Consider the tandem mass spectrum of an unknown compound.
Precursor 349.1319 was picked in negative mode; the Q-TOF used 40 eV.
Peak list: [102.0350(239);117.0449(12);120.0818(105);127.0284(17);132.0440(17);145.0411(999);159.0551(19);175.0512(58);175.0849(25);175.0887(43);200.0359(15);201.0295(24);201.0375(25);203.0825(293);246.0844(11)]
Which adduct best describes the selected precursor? [M-H]-. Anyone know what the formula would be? C19H18N4O3. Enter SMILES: CCc1ccccc1NC(=O)CNC(=O)c1n[nH]c(=O)c2ccccc12.
